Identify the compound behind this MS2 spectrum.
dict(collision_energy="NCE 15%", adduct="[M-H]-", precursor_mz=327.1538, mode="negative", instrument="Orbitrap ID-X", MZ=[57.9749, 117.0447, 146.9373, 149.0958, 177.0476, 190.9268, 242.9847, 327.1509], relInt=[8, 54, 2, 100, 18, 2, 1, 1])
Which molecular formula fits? C19H24N2OS. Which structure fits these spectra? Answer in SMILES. CC(C)(C)c1ccc(OCCNC(=S)Nc2ccccc2)cc1.
